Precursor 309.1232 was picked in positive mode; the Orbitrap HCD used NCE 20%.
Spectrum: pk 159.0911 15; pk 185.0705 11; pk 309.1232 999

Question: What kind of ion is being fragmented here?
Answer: [M+H]+
Question: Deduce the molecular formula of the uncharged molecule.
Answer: C18H16N2O3
Question: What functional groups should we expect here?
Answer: ester; methoxy; benzene ring; pyrazole
Question: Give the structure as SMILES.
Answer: COc1ccc(OC(=O)c2cnn(-c3ccccc3)c2C)cc1
